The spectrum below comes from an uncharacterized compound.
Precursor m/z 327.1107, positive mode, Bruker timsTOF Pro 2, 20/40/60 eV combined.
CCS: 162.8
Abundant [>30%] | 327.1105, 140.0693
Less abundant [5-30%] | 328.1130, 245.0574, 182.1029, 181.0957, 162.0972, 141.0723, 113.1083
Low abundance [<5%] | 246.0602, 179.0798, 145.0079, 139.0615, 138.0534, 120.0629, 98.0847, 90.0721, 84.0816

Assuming [M+H]+, what neutral mass results? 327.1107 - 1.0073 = 326.1034 Da.
For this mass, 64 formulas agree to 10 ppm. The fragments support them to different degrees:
C11H17F3N4O2S +3.0 ppm, 94%
C11H20F2N4OS2 -3.8 ppm, 94%
C9H19F4N2O4P +4.8 ppm, 94%
C8H16ClFN8O3 +5.0 ppm, 94%
In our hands C11H17F3N4O2S and C11H20F2N4OS2 covered the product ions equally; we went with C11H17F3N4O2S (+3.0 ppm, RDBE 4).
Formulas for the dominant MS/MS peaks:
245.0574 C7H12F3N2O2S+, loss of C4H6N2
181.0957 C7H12F3N2+, loss of C4H6N2O2S
140.0693 C5H9F3N+, loss of C6H9N3O2S
120.0629 C5H8F2N+, loss of C6H10FN3O2S
113.1083 C6H13N2+, loss of C5H5F3N2O2S
Annotated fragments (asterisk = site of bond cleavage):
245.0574 *S(=O)(=O)N1CCN(C(C)C(F)(F)F)CC1
181.0957 *N1CCN(C(C)C(F)(F)F)CC1
113.1083 *C(C)N1CCN(*)CC1
Our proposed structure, CC(N1CCN(S(=O)(=O)c2ccnn2C)CC1)C(F)(F)F, matches the formula C11H17F3N4O2S.
